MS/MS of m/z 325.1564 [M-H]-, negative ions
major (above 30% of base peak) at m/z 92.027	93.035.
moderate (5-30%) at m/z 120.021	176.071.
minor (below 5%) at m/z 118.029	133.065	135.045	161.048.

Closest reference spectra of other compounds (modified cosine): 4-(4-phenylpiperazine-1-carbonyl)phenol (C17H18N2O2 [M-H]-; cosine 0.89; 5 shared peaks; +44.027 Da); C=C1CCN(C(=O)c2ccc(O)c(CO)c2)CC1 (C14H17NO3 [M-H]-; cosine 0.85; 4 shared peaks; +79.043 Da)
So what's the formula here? C19H22N2O3
Putative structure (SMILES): CC(Oc1ccc(C(=O)NC(C)(C)C(N)=O)cc1)c1ccccc1
Which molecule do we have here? 2-methyl-2-{[4-(1-phenylethoxy)phenyl]formamido}propanamide
Instrument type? Bruker timsTOF Pro 2
Energy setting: 60 eV
CCS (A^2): 192.1
